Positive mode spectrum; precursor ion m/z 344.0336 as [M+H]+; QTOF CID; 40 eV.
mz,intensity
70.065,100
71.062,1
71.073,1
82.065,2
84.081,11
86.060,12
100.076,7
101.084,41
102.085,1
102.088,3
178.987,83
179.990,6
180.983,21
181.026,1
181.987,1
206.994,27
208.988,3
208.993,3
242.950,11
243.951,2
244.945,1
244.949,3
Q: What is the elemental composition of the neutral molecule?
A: C12H13ClF3NO3S
Q: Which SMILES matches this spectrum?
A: CC1CN(S(=O)(=O)c2ccc(Cl)c(C(F)(F)F)c2)CCO1
Q: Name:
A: 4-[4-chloro-3-(trifluoromethyl)benzenesulfonyl]-2-methylmorpholine
